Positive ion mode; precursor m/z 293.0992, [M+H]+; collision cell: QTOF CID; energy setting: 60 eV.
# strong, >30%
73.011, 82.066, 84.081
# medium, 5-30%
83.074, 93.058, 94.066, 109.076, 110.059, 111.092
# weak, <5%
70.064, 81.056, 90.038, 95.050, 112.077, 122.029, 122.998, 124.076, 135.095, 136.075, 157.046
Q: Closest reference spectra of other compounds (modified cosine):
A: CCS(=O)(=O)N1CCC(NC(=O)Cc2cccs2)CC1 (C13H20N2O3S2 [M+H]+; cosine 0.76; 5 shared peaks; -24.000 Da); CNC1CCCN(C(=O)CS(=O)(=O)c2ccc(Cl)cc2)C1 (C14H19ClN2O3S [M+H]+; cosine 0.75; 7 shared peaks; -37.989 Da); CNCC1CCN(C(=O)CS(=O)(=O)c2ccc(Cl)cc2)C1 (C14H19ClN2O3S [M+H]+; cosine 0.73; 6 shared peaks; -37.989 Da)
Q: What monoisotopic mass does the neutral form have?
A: 292.0915
Q: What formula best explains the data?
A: C11H20N2O3S2
Q: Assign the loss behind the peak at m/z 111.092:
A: C5H10O3S2
Q: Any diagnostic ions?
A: 84.081 = tetrahydropyridinium (piperidine type)
Q: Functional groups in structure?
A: amide, sulfonamide, thioether, piperidine
Q: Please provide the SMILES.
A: CCS(=O)(=O)N1CCCC(C(=O)NC2CSC2)C1
